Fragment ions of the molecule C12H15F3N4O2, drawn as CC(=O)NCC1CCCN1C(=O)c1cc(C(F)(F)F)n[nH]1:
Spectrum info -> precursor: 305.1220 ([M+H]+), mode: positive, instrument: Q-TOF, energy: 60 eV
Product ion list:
intense (>30%) | 163.0119 [C5H2F3N2O+] / 143.0056 [C5HF2N2O+] / 87.0043
moderate (5-30%) | 114.9993 / 84.0810 [C5H10N+]
CCS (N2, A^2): 163.8
